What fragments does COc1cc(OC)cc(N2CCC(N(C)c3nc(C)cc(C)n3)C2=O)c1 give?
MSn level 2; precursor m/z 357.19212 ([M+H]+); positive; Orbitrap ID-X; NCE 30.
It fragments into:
mz[138.10255]=10[C7H12N3+] mz[164.11835]=100[C9H14N3+] mz[166.08637]=49[C9H12NO2+] mz[176.11830]=12[C10H14N3+] mz[192.10199]=84[C11H14NO2+] mz[204.11346]=11[C11H14N3O+] mz[357.19186]=20[C19H25N4O3+]
